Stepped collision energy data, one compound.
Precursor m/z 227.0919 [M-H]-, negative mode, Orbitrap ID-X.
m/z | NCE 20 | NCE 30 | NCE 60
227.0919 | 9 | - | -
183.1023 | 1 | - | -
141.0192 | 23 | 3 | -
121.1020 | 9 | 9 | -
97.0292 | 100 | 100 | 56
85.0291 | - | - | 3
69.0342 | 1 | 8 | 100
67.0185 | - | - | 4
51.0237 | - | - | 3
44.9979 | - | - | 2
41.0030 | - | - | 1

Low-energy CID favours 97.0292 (C5H5O2-), whereas high-energy CID favours 69.0342 (C4H5O-).
What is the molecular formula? C11H16O5
Best-matching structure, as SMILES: CC1=C(C(=O)O)C(C(O)CCCC)OC1=O
Which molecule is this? Aspertamarinoic acid
